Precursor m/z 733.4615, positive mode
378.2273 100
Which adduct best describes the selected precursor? [2M+Na]+. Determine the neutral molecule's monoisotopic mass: 355.2372. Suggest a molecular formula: C20H29N5O. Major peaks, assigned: 378.2273 C20H29N5NaO+. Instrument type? Bruker timsTOF Pro 2. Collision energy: 40 eV. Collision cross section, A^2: 275.0.
